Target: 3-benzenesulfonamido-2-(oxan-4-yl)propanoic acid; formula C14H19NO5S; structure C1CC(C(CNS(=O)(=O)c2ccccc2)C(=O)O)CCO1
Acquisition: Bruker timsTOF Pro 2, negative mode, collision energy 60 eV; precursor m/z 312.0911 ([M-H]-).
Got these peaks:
**faint** 77.9651 [NO2S-]; 63.9630 [O2S-]
**moderate** 78.9742 [HNO2S-]; 79.9820 [H2NO2S-]; 93.0347 [C6H5O-]
**intense** 92.0511 [C6H6N-]; 156.0125 [C6H6NO2S-]
